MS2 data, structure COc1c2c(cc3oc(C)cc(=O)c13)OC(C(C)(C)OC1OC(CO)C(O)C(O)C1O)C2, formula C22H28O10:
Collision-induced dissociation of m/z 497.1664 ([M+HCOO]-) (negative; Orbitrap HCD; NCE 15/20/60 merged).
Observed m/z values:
strong (>30%): 44.998 [CHO2-] 271.096 [C16H15O4-] 451.161 [C22H27O10-] 497.165
medium (5-30%): 167.034 [C8H7O4-]
